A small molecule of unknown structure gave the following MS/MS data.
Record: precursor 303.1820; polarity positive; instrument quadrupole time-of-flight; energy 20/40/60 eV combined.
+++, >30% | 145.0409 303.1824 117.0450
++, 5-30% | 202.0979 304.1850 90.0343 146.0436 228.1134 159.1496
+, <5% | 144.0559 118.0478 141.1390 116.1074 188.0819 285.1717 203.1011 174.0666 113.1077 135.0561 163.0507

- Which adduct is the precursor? [M+H]+
- Neutral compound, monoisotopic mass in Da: 302.1743
- Elemental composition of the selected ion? C16H23N4O2+
- List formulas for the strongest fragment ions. 228.1134 C13H14N3O+, 202.0979 C11H12N3O+, 159.1496 C8H19N2O+, 145.0409 C8H5N2O+, 117.0450 C7H5N2+
- Formula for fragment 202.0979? C11H12N3O+
- Name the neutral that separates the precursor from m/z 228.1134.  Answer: C3H9NO
- Molecular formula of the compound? C16H22N4O2
- Determine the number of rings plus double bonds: 8
- Functional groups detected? amide; alcohol; tertiary amine; benzene ring; imidazole
- Top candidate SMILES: C1CN(C(=O)c2cccc3[nH]cnc23)CCCN1C(C)CO
